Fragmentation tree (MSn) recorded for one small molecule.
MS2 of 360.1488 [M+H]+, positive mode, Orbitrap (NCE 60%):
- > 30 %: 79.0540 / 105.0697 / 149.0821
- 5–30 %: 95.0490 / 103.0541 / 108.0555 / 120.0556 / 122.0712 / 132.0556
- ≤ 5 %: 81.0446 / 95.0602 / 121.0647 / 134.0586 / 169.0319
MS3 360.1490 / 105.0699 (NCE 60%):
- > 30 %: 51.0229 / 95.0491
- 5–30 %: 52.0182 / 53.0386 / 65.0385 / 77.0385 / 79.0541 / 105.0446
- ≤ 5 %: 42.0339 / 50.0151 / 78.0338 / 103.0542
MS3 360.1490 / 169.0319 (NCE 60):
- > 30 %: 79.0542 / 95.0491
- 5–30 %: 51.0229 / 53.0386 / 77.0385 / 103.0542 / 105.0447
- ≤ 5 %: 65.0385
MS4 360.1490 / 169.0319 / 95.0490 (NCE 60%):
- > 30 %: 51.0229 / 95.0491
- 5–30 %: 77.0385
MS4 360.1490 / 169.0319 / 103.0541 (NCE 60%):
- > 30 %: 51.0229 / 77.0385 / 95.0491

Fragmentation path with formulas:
C17H22N5O2S+, minus C9H13N5O2S gives C8H9+
C17H22N5O2S+, minus C9H13N5 gives C8H9O2S+, minus H2O2S gives C8H7+
Question: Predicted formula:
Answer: C17H21N5O2S
Question: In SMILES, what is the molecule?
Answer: c1c(C(C)Nc2nccn3nc(C)cc23)cccc1S(=O)(=O)N(C)C
